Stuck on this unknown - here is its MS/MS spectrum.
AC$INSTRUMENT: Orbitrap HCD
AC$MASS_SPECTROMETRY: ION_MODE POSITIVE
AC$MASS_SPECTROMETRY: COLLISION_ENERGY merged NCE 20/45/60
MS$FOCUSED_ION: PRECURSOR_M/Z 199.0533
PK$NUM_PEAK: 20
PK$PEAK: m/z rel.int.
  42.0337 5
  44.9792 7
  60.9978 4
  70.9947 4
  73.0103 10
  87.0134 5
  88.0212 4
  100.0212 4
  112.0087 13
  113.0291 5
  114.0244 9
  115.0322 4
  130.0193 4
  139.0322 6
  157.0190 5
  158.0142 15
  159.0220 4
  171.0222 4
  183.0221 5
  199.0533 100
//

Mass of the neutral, [M+H]+ basis: 199.0533 - 1.0073 = 198.0460 Da
5 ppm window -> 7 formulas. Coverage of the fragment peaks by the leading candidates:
C7H12ClFO3 +0.6 ppm, 16%
C8H10N2O2S -1.4 ppm, 100%
C6H4F2N6 -2.7 ppm, 33%
C8H7F5 -3.9 ppm, 8%
C16H6 -4.7 ppm, 5%
Alternative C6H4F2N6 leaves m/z 112.0087 unexplained; C8H10N2O2S annotates it as C4H4N2S+.
Scoring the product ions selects C8H10N2O2S (mass error -1.4 ppm, RDBE 5).
So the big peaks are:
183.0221 C7H7N2O2S+, loss of CH4
158.0142 C5H6N2O2S+, loss of C3H5
139.0322 C6H7N2S+, loss of C2H4O2
114.0244 C4H6N2S+, loss of C4H5O2
112.0087 C4H4N2S+, loss of C4H7O2
Compound: 2-(cyclopropylamino)-4-methyl-1,3-thiazole-5-carboxylic acid. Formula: C8H10N2O2S. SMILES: Cc1nc(NC2CC2)sc1C(=O)O.
